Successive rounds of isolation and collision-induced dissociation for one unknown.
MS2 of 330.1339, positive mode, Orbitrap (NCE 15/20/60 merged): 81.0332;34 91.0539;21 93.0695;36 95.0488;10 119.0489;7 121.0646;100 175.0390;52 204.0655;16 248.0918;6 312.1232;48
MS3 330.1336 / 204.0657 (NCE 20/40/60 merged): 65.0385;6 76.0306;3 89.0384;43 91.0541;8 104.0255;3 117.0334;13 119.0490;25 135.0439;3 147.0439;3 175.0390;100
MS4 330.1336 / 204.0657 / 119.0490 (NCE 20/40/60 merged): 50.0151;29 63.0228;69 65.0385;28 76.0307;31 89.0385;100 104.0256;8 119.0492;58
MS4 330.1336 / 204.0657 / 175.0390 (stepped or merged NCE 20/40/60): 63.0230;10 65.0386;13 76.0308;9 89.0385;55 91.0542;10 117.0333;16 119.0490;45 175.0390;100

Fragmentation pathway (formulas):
C18H20NO5+, minus C7H10O2 gives C11H10NO3+, minus C3H3NO2 gives C8H7O+
C18H20NO5+, minus C7H10O2 gives C11H10NO3+, minus CH3N gives C10H7O3+
Adduct	[M+H]+
Formula	C18H19NO5
Smiles	c1(OC)cccc2cc(C(=O)NCC(C)(O)Cc3ccco3)oc12
